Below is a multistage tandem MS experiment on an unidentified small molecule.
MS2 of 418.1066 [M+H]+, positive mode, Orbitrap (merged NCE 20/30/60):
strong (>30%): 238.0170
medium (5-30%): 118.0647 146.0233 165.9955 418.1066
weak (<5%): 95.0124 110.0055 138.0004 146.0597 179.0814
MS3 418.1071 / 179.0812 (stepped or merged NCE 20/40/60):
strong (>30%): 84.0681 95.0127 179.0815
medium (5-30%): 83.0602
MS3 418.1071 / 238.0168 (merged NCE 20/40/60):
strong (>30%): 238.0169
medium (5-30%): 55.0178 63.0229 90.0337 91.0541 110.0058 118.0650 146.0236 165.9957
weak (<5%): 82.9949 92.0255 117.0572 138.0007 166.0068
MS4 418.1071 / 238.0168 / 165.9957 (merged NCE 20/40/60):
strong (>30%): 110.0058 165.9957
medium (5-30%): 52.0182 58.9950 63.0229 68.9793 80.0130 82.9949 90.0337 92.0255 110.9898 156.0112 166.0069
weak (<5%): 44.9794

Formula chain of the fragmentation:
C19H20N3O6S+, minus C10H9NO4S gives C9H11N2O2+
C19H20N3O6S+, minus C9H12N2O2 gives C10H8NO4S+, minus C3H4O2 gives C7H4NO2S+
Q: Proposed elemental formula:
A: C19H19N3O6S
Q: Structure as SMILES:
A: O=C(c1cccc(N2C(=O)CCS2(=O)=O)c1)N1CCN(C(=O)c2ccco2)CC1
